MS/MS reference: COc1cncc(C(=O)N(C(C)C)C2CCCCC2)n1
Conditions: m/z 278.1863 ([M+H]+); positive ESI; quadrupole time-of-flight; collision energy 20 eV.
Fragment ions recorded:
83.086 = 2 [C6H11+], 109.040 = 6 [C5H5N2O+], 136.051 = 4 [C6H6N3O+], 137.036 = 15 [C6H5N2O2+], 154.062 = 41 [C6H8N3O2+], 196.109 = 100 [C9H14N3O2+], 236.140 = 6 [C12H18N3O2+], 278.188 = 3 [C15H24N3O2+]
CCS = 240.2
